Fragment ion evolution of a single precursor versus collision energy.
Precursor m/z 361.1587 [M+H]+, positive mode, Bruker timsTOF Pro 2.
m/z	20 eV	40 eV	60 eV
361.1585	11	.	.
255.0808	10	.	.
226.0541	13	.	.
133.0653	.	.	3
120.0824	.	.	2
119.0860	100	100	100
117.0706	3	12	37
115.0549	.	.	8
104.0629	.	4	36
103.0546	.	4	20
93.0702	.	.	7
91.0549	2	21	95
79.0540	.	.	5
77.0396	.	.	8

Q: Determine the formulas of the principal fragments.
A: 226.0541 C10H12NO3S+; 119.0860 C9H11+; 117.0706 C9H9+; 104.0629 C8H8+; 103.0546 C8H7+; 91.0549 C7H7+
Q: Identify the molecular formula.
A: C19H24N2O3S
Q: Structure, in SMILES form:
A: CCc1ccc(CNC(=O)CCc2ccc(S(=O)(=O)NC)cc2)cc1
